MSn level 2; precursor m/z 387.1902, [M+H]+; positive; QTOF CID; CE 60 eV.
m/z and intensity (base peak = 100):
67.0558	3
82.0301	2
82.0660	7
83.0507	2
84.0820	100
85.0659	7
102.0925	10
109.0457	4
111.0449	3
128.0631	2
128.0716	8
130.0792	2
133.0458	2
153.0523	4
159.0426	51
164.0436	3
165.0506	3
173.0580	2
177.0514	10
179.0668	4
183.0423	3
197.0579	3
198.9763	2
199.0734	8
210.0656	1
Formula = C19H25F3N2O3
Smiles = O=C(NCC1(c2cccc(C(F)(F)F)c2)CCOCC1)N1CCCC(O)C1
